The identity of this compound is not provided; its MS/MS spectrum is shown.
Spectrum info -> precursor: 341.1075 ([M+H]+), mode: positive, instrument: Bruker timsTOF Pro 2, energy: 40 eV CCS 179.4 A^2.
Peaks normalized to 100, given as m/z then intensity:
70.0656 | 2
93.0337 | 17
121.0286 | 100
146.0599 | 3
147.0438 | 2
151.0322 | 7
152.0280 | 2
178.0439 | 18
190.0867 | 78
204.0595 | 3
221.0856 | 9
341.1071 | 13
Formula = C17H16N4O2S
Smiles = O=C(c1cccc(O)c1)N1CCN(c2ncnc3ccsc23)CC1
